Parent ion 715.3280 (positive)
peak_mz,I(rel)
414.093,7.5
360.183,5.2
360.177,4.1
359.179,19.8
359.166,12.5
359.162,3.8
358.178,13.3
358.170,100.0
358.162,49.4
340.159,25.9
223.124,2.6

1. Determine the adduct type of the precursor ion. [2M+H]+
2. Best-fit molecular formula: C18H20FN5O2
3. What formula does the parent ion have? C36H41F2N10O4+
4. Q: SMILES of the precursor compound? Cn1cnnc1C1CC(O)C(CNC(=O)c2cc3c(F)cccc3[nH]2)C1
5. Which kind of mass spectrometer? Bruker timsTOF Pro 2
6. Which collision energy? 40 eV
7. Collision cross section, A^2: 245.6
